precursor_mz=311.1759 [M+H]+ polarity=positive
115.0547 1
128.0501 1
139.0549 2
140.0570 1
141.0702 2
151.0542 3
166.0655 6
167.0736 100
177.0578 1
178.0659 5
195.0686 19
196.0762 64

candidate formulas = C19H22N2O2 (+1.6 ppm), C13H27ClN2O4 (+8.7 ppm), C12H27N2O5P (+9.2 ppm), C17H21F3N2 (+9.5 ppm); 25 CHNOPSFCl formulas within 10 ppm
formula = C19H22N2O2
smiles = c1cccc(Nc2ccccc2C(=O)NC(C)C2CCCO2)c1
instrument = Bruker timsTOF Pro 2
collision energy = 60 eV
ccs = 170.7
